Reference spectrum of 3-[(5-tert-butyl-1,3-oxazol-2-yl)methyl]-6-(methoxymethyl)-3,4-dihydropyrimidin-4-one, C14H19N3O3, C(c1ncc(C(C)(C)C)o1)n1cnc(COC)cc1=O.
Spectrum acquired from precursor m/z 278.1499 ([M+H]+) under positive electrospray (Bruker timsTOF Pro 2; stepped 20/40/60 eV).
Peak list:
# >30%
96.082 [C6H10N+] 138.092 [C8H12NO+]
# 5-30%
79.055 80.051 [C5H6N+] 81.058 [C5H7N+] 94.066 [C6H8N+] 278.150 [C14H20N3O3+]
# <5%
68.050 77.040
Collision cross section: 172.8
